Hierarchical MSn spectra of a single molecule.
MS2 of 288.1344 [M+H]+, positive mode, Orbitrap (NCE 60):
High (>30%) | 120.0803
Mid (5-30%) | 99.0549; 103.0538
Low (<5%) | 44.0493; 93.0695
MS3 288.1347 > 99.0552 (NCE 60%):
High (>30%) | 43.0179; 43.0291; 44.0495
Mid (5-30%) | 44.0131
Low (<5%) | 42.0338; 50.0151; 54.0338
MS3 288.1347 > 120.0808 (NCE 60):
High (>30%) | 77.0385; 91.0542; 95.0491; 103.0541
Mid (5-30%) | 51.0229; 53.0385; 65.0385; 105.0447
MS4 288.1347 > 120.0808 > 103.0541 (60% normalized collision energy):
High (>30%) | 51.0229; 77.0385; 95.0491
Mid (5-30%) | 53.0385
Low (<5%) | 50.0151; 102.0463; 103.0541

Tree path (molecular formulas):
C15H18N3O3+ -(C11H11NO2)-> C4H7N2O+
C15H18N3O3+ -(C7H8N2O3)-> C8H10N+ -(H3N)-> C8H7+
- Empirical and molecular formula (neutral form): C15H17N3O3
- Suggested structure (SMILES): N(C(C)=O)C(Cc1ccccc1)C(=O)Nc1cc(C)on1
